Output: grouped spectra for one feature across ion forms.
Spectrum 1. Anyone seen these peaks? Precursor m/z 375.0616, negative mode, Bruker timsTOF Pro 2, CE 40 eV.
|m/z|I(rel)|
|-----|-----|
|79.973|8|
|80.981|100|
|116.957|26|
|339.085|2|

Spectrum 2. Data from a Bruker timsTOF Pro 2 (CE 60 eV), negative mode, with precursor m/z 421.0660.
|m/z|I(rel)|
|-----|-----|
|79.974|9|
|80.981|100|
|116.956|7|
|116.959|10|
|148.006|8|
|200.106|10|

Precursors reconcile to 376.0689 from 375.0616 as [M-H]-, 376.0678 from 421.0660 as [M+HCOO]-.
{"formula": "C15H21ClN2O3S2", "fragments": "from the [M+HCOO]- precursor, 148.006 C4H6NO3S-, 116.956 C4H2ClS-, 80.981 C4HS-, 79.974 C4S-", "smiles": "CN(CC(=O)NCCC1=CCCCC1)S(=O)(=O)c1ccc(Cl)s1", "name": "N-[2-(cyclohex-1-en-1-yl)ethyl]-2-(N-methyl-5-chlorothiophene-2-sulfonamido)acetamide"}
